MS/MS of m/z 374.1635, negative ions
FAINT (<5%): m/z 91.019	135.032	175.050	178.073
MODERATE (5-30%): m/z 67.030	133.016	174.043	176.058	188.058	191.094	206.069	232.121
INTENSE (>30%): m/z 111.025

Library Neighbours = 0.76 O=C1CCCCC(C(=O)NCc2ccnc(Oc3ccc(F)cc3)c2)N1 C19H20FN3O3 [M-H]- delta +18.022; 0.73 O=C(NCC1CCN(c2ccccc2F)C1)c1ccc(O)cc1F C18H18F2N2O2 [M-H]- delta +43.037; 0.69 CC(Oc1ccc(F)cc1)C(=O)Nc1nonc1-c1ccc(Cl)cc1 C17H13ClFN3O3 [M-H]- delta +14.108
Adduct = [M-H]-
Formula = C18H22FN5O3
Fragments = 232.121 C11H14N5O-; 191.094 C9H11N4O-; 188.058 C8H6N5O-; 178.073 C7H8N5O-; 176.058 C7H6N5O-; 174.043 C7H4N5O-; 133.016 C5HN4O-; 111.025 C6H4FO-
Groups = alcohol; benzene ring; pyrazole; pyrimidine; aryl fluoride
Smiles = CC(C)(C)n1ncc2c(=O)[nH]c(NCC(O)COc3ccc(F)cc3)nc21
Instrument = Orbitrap ID-X
Collision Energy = NCE 60
